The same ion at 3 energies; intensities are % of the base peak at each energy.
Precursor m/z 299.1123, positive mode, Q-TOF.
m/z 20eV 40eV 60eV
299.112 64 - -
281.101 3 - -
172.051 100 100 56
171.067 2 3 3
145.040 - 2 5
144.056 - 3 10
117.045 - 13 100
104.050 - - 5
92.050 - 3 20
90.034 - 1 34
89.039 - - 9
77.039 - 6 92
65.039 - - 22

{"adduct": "[M+H]+", "fragments": "172.051 C9H6N3O+; 77.039 C6H5+", "formula": "C13H13F3N4O", "smiles": "CCC(NC(=O)c1ncn(-c2ccccc2)n1)C(F)(F)F"}
